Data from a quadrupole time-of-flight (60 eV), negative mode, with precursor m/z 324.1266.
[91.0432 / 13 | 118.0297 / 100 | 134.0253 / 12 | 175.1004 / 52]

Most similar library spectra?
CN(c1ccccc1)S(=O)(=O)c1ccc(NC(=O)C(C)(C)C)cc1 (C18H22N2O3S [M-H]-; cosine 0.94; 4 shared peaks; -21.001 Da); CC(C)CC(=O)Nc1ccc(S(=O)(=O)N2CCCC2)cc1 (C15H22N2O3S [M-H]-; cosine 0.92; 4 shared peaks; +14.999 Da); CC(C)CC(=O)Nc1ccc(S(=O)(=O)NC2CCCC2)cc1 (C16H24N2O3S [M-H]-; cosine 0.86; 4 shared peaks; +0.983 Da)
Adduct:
[M-H]-
Neutral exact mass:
325.1348
What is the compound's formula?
C16H23NO4S
What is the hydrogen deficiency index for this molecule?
6
Structure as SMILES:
CCC(C)C(=O)Nc1ccc(S(=O)(=O)CC2CCCO2)cc1
